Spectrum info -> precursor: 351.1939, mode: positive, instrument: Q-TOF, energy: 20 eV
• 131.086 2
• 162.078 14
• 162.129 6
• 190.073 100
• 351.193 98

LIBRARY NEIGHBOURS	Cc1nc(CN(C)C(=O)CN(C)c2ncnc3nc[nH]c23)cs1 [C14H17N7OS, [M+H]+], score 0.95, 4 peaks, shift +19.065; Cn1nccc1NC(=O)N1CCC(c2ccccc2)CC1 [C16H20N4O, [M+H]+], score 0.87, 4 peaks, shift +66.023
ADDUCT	[M+H]+
NEUTRAL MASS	350.1855
CANDIDATE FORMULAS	C19H22N6O (+3.2 ppm), C21H28F2S (-3.9 ppm), C11H26N8O3S (+5.0 ppm); 41 CHNOPSFCl formulas within 10 ppm
FORMULA	C19H22N6O
FRAGMENTS	190.073 C8H8N5O+; 162.129 C11H16N+; 162.078 C7H8N5+
GROUPS	amide, benzene ring, imidazole, pyrimidine
SMILES	CN(CC1(c2ccccc2)CC1)C(=O)CN(C)c1ncnc2nc[nH]c12
